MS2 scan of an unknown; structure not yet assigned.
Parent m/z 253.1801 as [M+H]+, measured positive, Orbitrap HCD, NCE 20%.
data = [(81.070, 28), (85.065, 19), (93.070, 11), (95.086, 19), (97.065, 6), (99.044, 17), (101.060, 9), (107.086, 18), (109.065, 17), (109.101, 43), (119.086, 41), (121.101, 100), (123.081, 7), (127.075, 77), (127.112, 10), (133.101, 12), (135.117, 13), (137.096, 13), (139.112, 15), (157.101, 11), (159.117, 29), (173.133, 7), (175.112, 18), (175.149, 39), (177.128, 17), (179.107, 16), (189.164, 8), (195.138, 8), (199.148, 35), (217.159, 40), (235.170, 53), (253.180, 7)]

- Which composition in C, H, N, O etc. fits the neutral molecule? C15H24O3
- Output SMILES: C=C(C=CC(CCC(=O)O)C(C)C)CCC(C)=O
